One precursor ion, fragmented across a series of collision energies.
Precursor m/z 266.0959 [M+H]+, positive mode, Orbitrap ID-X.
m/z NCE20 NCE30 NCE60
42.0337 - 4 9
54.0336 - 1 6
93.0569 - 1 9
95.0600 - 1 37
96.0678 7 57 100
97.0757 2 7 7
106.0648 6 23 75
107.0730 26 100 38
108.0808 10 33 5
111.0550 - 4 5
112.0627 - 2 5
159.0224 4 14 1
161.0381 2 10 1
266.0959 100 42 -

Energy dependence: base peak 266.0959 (C12H16N3O2S+) at low CE -> 96.0678 (C5H8N2+) at high CE.
Which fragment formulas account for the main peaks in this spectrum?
161.0381 C5H9N2O2S+; 159.0224 C5H7N2O2S+; 108.0808 C7H10N+; 107.0730 C7H9N+; 106.0648 C7H8N+; 96.0678 C5H8N2+; 95.0600 C5H7N2+
State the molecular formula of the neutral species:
C12H15N3O2S
Annotation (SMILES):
c1cccc(N(C)S(=O)(=O)c2c(C)n[nH]c2C)c1
